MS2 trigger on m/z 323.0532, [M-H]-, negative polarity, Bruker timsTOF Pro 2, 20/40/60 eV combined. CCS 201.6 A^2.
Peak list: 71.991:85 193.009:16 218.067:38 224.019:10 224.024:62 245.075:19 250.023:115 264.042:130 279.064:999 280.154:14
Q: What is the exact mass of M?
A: 324.0602
Q: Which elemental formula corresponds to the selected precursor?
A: C14H15N2O3S2-
Q: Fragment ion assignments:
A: 279.064 C13H15N2OS2-; 264.042 C12H12N2OS2-; 250.023 C11H10N2OS2-
Q: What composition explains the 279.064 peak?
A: C13H15N2OS2-
Q: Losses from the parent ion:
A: CO2 (carbon dioxide) to 279.064
Q: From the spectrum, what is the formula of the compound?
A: C14H16N2O3S2
Q: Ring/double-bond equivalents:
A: 8
Q: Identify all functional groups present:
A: carboxylic acid, amide, thiophene, thiazole
Q: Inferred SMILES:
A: CCc1sc(C(=O)NCc2nc(C(=O)O)c(C)s2)cc1C
